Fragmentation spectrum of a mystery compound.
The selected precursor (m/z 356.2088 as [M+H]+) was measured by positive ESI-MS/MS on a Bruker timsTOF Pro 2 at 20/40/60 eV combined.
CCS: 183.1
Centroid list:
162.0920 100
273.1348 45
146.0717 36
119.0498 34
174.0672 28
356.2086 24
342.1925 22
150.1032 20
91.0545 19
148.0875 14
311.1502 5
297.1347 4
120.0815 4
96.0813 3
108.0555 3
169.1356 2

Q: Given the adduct [M+H]+, what is the neutral mass? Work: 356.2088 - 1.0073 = 355.2015 Da.
Elemental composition C19H25N5O2 (+2.0 ppm, RDBE 10), picked from 33 formulas within 10 ppm.
Working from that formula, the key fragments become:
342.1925 C18H24N5O2+, loss of CH2
174.0672 C9H8N3O+, loss of C10H18N2O
162.0920 C10H12NO+, loss of C9H14N4O
146.0717 C8H8N3+, loss of C11H18N2O2
119.0498 C8H7O+, loss of C11H19N5O
So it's CN(C)Cc1ccccc1C(=O)NC1CCCN(c2ccn(C)n2)C1=O, which fits C19H25N5O2.
